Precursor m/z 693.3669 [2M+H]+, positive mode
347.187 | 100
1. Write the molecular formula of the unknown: C21H22N4O
2. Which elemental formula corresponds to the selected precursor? C42H45N8O2+
3. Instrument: Bruker timsTOF Pro 2
4. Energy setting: 40 eV
5. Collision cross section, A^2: 263.5
